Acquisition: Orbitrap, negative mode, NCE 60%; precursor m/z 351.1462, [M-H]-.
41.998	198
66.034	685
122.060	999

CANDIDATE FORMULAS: C19H20N4O3 (-0.2 ppm), C15H24F3N2O2P (+2.1 ppm), C16H21FN4O4 (-3.4 ppm), C18H24O7 (+3.6 ppm); 30 CHNOPSFCl formulas within 5 ppm
FORMULA: C19H20N4O3
PRECURSOR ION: C19H19N4O3-
DIAGNOSTIC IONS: 41.998 = cyanate
RDBE: 12
SMILES: O=C(NCC(O)c1ccc(-n2cccn2)cc1)c1noc2c1CCCC2
